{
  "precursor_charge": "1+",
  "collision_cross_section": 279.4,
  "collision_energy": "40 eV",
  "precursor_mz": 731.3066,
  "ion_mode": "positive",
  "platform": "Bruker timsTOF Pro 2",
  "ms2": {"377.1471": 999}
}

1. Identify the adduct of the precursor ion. [2M+Na]+
2. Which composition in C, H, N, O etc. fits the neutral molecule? C20H22N2O4
